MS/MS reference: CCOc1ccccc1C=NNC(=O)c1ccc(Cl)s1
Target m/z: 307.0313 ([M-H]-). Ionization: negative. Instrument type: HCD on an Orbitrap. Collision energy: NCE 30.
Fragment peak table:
+++ (30-100%): 116.9564 117.0451 | ++ (5-30%): 80.9798 225.0120 260.9890
